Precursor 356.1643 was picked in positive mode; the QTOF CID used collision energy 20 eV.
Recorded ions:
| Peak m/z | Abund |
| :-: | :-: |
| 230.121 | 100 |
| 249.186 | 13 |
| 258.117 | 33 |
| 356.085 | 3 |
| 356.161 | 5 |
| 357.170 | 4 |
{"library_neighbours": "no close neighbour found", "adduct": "[M+H]+", "candidate_formulas": "C15H23FN5O2P (-0.9 ppm), C16H25N3O4S (+1.3 ppm), C11H23ClF5N5 (+2.3 ppm), C16H25F4NOS (-6.4 ppm); 56 CHNOPSFCl formulas within 10 ppm", "formula": "C16H25N3O4S", "fragments": "258.117 C12H20NO3S+, 230.121 C11H20NO2S+", "smiles": "COC1CN(C(=O)CSC(C)C(=O)Nc2cc(C)on2)CCC1C"}
